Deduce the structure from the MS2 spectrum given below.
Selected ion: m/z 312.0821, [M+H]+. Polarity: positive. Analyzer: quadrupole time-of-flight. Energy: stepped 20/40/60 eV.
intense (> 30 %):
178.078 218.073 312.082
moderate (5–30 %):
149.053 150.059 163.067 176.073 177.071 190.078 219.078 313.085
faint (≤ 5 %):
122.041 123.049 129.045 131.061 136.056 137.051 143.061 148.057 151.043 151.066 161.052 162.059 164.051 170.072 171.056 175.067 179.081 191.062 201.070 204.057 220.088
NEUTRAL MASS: 311.0740
PRECURSOR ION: C13H15FN3O3S+
FORMULA: C13H14FN3O3S
RDBE: 8
SMILES: CCS(=O)(=O)CC(=O)Nc1ccc(-n2cccn2)c(F)c1
NAME: 2-(ethanesulfonyl)-N-[3-fluoro-4-(1H-pyrazol-1-yl)phenyl]acetamide
